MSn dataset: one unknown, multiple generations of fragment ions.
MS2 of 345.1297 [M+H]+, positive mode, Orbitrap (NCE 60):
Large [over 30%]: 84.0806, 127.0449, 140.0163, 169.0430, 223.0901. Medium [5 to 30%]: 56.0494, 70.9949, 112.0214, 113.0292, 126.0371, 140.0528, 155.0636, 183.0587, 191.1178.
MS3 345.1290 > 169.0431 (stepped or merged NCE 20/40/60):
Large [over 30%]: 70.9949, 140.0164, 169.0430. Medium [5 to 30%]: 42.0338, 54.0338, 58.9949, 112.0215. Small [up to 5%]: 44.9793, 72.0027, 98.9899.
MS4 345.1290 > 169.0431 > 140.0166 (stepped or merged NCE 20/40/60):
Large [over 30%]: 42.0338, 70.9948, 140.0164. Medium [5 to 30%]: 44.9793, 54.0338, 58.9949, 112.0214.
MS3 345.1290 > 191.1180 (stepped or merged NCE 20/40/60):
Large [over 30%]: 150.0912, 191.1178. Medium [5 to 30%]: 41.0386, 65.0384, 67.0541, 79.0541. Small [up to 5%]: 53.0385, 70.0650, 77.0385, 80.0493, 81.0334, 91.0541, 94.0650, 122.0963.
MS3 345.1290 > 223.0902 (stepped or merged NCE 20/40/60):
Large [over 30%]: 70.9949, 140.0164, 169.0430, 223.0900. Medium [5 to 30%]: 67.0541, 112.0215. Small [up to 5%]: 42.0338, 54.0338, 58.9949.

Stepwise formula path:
C15H25N2O3S2+ -(C8H16O2S)-> C7H9N2OS+ -(CH3N)-> C6H6NOS+
C15H25N2O3S2+ -(C4H10O2S)-> C11H15N2OS+
1. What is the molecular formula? C15H24N2O3S2
2. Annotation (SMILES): Cc1nc(C)c(C(=O)N2CCC(S(=O)(=O)CC(C)C)CC2)s1
